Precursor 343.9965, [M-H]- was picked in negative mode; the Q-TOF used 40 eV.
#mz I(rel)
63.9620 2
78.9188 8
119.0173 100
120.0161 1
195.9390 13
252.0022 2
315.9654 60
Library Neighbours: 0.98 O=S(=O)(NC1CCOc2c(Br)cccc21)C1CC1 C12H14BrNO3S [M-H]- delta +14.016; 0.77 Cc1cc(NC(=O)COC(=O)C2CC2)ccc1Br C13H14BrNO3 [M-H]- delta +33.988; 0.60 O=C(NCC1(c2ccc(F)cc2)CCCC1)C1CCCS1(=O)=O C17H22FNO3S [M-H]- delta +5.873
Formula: C13H16BrNO3S
Fragments: 315.9654 C11H11BrNO3S-; 195.9390 C7H3BrNO-; 119.0173 C4H7O2S-
Diagnostic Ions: 78.9188 = bromide
Smiles: CC1(S(=O)(=O)NC2CCOc3c(Br)cccc32)CC1
